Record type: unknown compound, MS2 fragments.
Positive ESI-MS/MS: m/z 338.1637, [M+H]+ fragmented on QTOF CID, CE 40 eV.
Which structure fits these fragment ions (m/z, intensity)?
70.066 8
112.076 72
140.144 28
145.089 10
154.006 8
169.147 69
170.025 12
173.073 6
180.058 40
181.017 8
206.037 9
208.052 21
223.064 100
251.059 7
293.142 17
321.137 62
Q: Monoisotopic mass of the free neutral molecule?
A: 337.1557
Q: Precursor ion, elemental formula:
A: C17H25ClN3O2+
Q: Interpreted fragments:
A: 321.137 C17H22ClN2O2+, 223.064 C11H12ClN2O+, 180.058 C10H11ClN+, 169.147 C10H19NO+, 112.076 C6H10NO+
Q: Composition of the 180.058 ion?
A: C10H11ClN+
Q: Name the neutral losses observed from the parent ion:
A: H3N (ammonia) to 321.137
Q: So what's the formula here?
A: C17H24ClN3O2
Q: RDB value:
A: 7
Q: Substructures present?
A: amide; lactam; aniline nitrogen; benzene ring; aryl chloride
Q: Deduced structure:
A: CC(C)(C)CN1CCCC(Nc2ccc(Cl)c(C(N)=O)c2)C1=O
